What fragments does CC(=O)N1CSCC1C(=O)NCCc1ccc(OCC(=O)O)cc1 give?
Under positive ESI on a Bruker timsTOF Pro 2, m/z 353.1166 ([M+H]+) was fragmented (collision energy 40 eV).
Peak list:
{"peakList": {"88.022": [100, "C3H6NS+"], "121.066": [3, "C8H9O+"], "130.033": [17, "C5H8NOS+"], "133.066": [9, "C9H9O+"], "158.027": [2, "C6H8NO2S+"], "179.071": [42, "C10H11O3+"], "196.098": [2, "C10H14NO3+"], "208.097": [13, "C11H14NO3+"]}}
CCS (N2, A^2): 170.4
